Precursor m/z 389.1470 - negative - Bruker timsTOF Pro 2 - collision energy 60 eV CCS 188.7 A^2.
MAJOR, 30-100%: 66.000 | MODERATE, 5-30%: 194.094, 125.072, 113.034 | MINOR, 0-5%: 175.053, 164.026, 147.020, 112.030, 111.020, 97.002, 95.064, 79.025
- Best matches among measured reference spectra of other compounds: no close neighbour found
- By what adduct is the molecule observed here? [M-H]-
- Which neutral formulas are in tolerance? C17H28FN2O3PS (+0.1 ppm), C18H22N4O6 (+0.9 ppm), C16H27N2O7P (-3.4 ppm), C17H26O10 (+4.3 ppm), C18H27FO6S (+7.8 ppm); 120 CHNOPSFCl formulas within 10 ppm
- From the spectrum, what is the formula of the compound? C18H22N4O6
- What's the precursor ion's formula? C18H21N4O6-
- SMILES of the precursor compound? O(C)c1cc(C(=O)N2CCCC2CNC(=O)C(C)NC(=O)c2ccco2)on1
- Identity: (2S)-2-[(furan-2-yl)formamido]-N-{[1-(3-methoxy-1,2-oxazole-5-carbonyl)pyrrolidin-2-yl]methyl}propanamide
